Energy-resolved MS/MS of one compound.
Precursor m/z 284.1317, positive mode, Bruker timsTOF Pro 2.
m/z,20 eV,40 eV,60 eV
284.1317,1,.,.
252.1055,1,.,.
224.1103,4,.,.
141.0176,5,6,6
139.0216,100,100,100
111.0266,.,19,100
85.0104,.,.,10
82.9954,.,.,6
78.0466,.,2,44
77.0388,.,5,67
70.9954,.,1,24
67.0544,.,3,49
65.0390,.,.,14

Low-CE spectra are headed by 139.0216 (C7H7OS+); high-CE spectra are headed by 111.0266 (C6H7S+).
Give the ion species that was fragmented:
[M+H]+
Peak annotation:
139.0216 C7H7OS+, 111.0266 C6H7S+, 78.0466 C6H6+, 77.0388 C6H5+, 67.0544 C5H7+, 65.0390 C5H5+
What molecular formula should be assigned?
C14H21NO3S
Tentative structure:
COC(=O)C(NC(=O)c1cc(C)sc1C)C(C)(C)C
